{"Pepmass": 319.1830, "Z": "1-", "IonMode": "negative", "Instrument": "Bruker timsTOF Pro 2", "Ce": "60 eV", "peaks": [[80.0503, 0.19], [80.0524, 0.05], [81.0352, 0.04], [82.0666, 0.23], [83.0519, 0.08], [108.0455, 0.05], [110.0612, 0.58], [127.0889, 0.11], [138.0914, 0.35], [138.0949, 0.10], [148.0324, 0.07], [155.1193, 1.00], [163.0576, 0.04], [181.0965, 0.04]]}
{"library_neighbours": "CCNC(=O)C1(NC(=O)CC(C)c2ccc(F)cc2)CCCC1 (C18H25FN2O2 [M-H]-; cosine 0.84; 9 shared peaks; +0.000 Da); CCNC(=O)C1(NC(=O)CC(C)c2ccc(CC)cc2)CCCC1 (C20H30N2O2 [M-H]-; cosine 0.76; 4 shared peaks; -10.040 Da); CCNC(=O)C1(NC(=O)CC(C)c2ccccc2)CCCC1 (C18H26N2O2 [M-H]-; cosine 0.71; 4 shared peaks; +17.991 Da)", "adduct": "[M-H]-", "formula": "C18H25FN2O2", "fragments": "155.1193 C8H15N2O-, 138.0914 C8H12NO-, 110.0612 C6H8NO-, 82.0666 C5H8N-, 80.0503 C5H6N-", "rdbe": "7", "name": "N-ethyl-1-[3-(3-fluorophenyl)butanamido]cyclopentane-1-carboxamide", "smiles": "C1CCCC1(NC(=O)CC(C)c1cccc(F)c1)C(=O)NCC"}
